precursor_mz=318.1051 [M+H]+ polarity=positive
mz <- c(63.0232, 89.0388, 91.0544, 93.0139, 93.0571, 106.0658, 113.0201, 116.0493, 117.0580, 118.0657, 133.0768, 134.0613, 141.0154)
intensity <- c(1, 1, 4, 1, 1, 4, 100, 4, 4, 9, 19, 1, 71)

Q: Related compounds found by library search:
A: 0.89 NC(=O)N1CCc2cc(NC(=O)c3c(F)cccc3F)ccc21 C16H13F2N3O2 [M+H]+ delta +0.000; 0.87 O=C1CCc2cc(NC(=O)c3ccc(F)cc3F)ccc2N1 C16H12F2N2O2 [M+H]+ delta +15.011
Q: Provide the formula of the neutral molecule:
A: C16H13F2N3O2
Q: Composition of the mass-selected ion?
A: C16H14F2N3O2+
Q: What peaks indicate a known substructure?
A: 91.0544 = benzyl/tropylium
Q: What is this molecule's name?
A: 5-(3,4-difluorobenzamido)-2,3-dihydro-1H-indole-1-carboxamide
Q: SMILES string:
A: NC(=O)N1CCc2cc(NC(=O)c3ccc(F)c(F)c3)ccc21
Q: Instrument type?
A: Bruker timsTOF Pro 2
Q: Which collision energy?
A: 60 eV
Q: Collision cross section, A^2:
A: 178.3
